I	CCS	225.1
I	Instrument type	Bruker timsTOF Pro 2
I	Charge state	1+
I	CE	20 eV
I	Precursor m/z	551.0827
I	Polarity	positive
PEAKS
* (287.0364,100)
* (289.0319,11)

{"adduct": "[2M+Na]+", "formula": "C13H10ClFN2O"}
